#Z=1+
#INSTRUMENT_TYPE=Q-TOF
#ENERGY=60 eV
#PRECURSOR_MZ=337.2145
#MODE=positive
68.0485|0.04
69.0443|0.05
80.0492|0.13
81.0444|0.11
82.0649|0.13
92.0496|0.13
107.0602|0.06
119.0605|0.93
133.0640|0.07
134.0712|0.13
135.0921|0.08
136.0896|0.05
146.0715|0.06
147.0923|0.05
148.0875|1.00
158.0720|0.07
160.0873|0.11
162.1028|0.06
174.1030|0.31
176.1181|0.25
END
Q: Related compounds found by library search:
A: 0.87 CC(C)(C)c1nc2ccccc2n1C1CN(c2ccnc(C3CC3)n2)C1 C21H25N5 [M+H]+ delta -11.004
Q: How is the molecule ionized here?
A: [M+H]+
Q: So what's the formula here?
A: C19H24N6
Q: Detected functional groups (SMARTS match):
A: pyrimidine
Q: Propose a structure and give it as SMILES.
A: c1cc(N2CCCN(c3ccnc(C4CC4)n3)CC2)nc(C2CC2)n1
